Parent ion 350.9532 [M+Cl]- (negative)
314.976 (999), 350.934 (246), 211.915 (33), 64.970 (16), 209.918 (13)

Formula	C12H10Cl2N2O2S
Fragments	314.976 C12H9Cl2N2O2S-
Rdbe	8
Smiles	O=S(=O)(NCc1ccc(Cl)cc1)c1ccc(Cl)nc1
Name	6-chloro-N-(4-chlorobenzyl)-3-pyridinesulfonamide
Instrument	Orbitrap ID-X
Collision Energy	20% (normalized)
